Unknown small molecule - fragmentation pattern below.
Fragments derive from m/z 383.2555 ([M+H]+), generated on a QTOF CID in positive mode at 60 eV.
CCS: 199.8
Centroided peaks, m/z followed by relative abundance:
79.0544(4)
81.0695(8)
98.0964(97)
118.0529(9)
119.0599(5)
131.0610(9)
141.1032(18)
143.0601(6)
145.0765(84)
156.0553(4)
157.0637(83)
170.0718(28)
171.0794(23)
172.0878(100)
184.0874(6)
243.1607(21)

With [M+H]+ as the ion type, we get M = 383.2555 - 1.0073 = 382.2482.
Of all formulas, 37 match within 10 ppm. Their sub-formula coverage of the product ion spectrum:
C21H30N6O +0.3 ppm, 100%
C13H34N8O3S +2.0 ppm, 52%
C18H31FN6O2 -2.7 ppm, 67%
C19H35N4O2P -4.0 ppm, 67%
C21H35FN2OS +7.4 ppm, 70%
Most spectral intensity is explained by C21H30N6O; it sits at +0.3 ppm with RDBE 10.
The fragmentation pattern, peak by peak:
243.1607 C14H19N4+, loss of C7H12N2O
172.0878 C10H10N3+, loss of C11H21N3O
170.0718 C10H8N3+, loss of C11H23N3O
145.0765 C9H9N2+, loss of C12H22N4O
141.1032 C7H13N2O+, loss of C14H18N4
118.0529 C7H6N2+, loss of C14H25N4O
98.0964 C6H12N+, loss of C15H19N5O
Substructures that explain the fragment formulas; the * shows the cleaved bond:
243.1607 *N1Cc2cnn(-c3ccncc3)c2CC(C)(C)C1
172.0878 *Cc1cnn(-c2ccncc2)c1C*
170.0718 *Cc1cnn(-c2ccncc2)c1C*
141.1032 *C(=O)NC1CCCCNC1
We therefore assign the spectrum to CC1(C)Cc2c(cnn2-c2ccncc2)CN(C(=O)NC2CCCCNC2)C1, a compound of formula C21H30N6O.
